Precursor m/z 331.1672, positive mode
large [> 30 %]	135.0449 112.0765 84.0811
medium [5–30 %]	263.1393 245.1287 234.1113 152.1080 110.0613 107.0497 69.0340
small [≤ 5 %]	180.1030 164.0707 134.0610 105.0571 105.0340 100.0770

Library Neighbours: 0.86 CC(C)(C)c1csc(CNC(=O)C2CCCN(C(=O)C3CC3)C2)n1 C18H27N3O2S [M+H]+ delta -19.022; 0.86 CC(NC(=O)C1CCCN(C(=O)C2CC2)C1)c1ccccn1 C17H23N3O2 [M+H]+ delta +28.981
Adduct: [M+H]+
Formula: C18H22N2O4
Diagnostic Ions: 105.0340 = benzoyl, 84.0811 = tetrahydropyridinium (piperidine type)
Smiles: c1cc(C(=O)O)ccc1CNC(=O)C1CCCN(C(=O)C2CC2)C1
Instrument: Bruker timsTOF Pro 2
Collision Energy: 40 eV
Ccs: 179.9
